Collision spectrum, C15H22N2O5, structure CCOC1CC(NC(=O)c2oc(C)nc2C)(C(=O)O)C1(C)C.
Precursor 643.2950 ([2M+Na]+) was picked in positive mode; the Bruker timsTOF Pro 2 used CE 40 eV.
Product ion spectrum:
over 30%: 333.1425
5 to 30%: 192.1013, 164.1057
up to 5%: 164.0323
